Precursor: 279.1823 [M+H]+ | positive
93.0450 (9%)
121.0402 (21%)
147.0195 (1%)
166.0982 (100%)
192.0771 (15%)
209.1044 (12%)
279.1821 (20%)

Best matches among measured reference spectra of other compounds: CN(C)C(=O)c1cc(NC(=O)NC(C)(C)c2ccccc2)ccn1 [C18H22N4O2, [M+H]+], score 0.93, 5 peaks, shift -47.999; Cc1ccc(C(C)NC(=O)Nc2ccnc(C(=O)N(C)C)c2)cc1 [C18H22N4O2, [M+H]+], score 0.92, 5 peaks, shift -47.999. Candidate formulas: C14H22N4O2 (+2.7 ppm), C13H27ClN2O2 (-3.9 ppm), C9H23ClN8 (+5.8 ppm), C13H26O6 (+7.5 ppm); 8 CHNOPSFCl formulas within 10 ppm. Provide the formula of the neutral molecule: C14H22N4O2. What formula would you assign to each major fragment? 209.1044 C9H13N4O2+; 192.0771 C9H10N3O2+; 166.0982 C8H12N3O+; 121.0402 C6H5N2O+; 93.0450 C5H5N2+. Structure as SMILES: CCC(CC)NC(=O)Nc1cccc(C(=O)N(C)C)n1. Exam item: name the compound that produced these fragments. N,N-dimethyl-6-{[(pentan-3-yl)carbamoyl]amino}pyridine-2-carboxamide. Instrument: Bruker timsTOF Pro 2. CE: 20 eV. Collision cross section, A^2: 172.6.
